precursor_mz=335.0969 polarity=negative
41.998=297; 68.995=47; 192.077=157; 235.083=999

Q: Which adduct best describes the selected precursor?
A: [M-H]-
Q: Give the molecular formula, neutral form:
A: C12H15F3N4O4
Q: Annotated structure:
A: Cn1c(=O)cc(N2CCC(NC(=O)OCC(F)(F)F)C2)[nH]c1=O
Q: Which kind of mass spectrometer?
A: Orbitrap ID-X
Q: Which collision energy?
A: merged NCE 15/20/60
